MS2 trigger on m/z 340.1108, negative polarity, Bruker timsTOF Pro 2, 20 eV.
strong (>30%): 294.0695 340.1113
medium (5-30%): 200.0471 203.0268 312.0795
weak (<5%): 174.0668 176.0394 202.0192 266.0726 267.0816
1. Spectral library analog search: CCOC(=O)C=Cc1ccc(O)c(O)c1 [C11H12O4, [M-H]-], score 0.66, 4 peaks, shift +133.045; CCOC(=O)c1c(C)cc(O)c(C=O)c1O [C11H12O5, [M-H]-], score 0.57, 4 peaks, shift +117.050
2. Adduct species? [M-H]-
3. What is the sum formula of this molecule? C18H16FN3O3
4. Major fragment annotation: 312.0795 C16H11FN3O3-; 294.0695 C16H9FN3O2-; 203.0268 C10H4FN2O2-
5. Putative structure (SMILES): CCOc1c(F)cccc1-c1nc(CC(=O)Nc2ccccc2)no1
